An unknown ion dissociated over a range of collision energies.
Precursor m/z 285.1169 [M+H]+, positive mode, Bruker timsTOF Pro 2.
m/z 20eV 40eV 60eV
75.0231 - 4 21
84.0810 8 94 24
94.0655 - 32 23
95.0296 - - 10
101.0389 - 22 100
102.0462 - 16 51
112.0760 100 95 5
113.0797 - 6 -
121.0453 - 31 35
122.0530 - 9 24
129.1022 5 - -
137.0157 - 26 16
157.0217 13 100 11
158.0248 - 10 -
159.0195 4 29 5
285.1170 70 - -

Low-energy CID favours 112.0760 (C6H10NO+), whereas high-energy CID favours 101.0389 (C8H5+).
Q: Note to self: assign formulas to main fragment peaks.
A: 157.0217 C8H7ClF+, 137.0157 C8H6Cl+, 122.0530 C8H7F+, 121.0453 C8H6F+, 112.0760 C6H10NO+, 102.0462 C8H6+, 101.0389 C8H5+, 95.0296 C6H4F+
Q: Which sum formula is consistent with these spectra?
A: C14H18ClFN2O
Q: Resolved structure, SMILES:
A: c1(C(C)NC(=O)C2CCNCC2)ccc(Cl)c(F)c1
